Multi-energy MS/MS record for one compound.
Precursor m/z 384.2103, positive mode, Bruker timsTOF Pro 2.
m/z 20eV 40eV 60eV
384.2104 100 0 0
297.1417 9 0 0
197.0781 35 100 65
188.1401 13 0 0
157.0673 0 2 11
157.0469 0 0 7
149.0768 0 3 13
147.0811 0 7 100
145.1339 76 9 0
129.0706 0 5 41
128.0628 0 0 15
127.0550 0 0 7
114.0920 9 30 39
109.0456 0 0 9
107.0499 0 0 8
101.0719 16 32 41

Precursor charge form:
[M+H]+
Formula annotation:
C19H27F2N3O3
Connectivity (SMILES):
CN(CCN1CCOCC1)C(=O)NC1CCCc2cc(OC(F)F)ccc21
